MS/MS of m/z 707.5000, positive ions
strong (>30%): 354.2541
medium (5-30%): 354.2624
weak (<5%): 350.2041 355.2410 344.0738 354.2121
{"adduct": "[2M+H]+", "formula": "C22H31N3O", "precursor_ion": "C44H63N6O2+", "fragments": "354.2541 C22H32N3O+", "instrument": "Bruker timsTOF Pro 2", "collision_energy": "40 eV"}
